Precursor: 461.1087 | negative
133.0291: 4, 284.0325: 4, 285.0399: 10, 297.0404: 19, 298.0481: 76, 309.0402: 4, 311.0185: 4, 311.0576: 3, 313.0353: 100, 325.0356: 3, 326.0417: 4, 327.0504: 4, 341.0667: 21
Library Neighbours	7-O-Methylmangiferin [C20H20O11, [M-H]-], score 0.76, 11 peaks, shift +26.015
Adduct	[M-H]-
Candidate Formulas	C20H24F2O8S (0.0 ppm), C22H22O11 (-0.5 ppm), C13H24FN4O11P (-0.7 ppm); 181 CHNOPSFCl formulas within 5 ppm
Formula	C22H22O11
Np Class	Shikimates and Phenylpropanoids / Flavonoids / Flavones
Smiles	COc1cc2oc(-c3ccc(O)c(O)c3)cc(=O)c2c(O)c1C1OC(CO)C(O)C(O)C1O
Name	Swertiajaponin
Instrument	Orbitrap ID-X
Collision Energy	NCE 60
